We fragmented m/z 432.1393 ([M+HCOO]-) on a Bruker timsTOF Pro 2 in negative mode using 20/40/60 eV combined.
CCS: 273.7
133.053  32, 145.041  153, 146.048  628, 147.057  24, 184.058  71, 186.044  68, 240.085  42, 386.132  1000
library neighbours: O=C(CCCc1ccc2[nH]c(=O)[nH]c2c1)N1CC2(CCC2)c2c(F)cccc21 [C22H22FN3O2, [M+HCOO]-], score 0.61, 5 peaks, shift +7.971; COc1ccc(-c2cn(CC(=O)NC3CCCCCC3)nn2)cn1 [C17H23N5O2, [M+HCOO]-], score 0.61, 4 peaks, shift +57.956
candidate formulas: C20H22FN3O2S (-1.5 ppm), C20H19F2N3O3 (+4.3 ppm), C19H27ClFNO2S (-6.2 ppm), C15H20ClF2N7O (+6.5 ppm); 109 CHNOPSFCl formulas within 10 ppm
formula: C20H19F2N3O3
smiles: O=C1Cc2cc(NC3CCCN(c4ccc(OC(F)F)cc4)C3=O)ccc2N1
